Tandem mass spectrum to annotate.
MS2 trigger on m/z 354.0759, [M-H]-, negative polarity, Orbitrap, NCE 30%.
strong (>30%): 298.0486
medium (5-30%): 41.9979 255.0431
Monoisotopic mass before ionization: 355.0836
Give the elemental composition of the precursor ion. C17H13ClN5O2-
State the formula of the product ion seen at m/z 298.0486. C14H9ClN5O-
Which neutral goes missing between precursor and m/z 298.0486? C3H4O
Key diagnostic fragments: 41.9979 = cyanate
Write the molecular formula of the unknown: C17H14ClN5O2
Does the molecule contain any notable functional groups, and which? alcohol; benzene ring; pyridine; pyrimidine; aryl chloride
Give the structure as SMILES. c1(-c2nc3ncc4c(=O)n(CCCO)ccc4n3n2)ccc(Cl)cc1
What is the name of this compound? 2-(4-chlorophenyl)-7-(3-hydroxypropyl)pyrido[3,4-e][1,2,4]triazolo[1,5-a]pyrimidin-6(7H)-one
